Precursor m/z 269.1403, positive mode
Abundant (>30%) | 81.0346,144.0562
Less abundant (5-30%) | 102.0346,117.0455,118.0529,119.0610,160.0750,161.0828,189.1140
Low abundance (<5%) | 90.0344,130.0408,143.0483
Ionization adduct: [M+H]+. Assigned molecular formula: C15H16N4O. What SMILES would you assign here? c12ccccc1c(NCc1ccco1)nc(NCC)n2. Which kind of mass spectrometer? Bruker timsTOF Pro 2. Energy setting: 60 eV. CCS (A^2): 165.0.
